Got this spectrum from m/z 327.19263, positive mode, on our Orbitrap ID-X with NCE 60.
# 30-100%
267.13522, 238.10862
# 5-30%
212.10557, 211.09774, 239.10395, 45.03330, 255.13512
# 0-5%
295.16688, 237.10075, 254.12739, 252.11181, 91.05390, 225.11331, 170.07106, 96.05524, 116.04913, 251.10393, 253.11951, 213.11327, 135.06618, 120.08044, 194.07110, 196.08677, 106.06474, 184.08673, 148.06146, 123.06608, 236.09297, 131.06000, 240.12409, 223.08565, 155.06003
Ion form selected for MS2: [M+H]+
What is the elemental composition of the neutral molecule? C17H22N6O
Annotation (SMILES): COCCCNc1nc(Nc2ccccc2C)c2cnn(C)c2n1
